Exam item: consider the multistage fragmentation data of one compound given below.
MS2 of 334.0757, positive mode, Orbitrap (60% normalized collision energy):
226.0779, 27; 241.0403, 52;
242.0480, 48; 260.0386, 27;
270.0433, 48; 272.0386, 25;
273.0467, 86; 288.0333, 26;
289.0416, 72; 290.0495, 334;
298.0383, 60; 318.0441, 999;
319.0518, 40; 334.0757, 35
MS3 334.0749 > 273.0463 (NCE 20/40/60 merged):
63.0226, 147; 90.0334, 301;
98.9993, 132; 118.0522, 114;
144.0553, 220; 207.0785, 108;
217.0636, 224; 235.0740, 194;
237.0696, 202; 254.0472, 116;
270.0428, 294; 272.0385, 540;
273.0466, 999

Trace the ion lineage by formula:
C16H14ClFN3O2+ -(C2H5O2)-> C14H9ClFN3+
1. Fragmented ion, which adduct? [M+H]+
2. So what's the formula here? C16H13ClFN3O2
3. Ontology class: Organoheterocyclic compounds > Diazanaphthalenes > Benzodiazines
4. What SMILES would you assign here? COc1cc2ncnc(Nc3ccc(Cl)cc3F)c2cc1OC
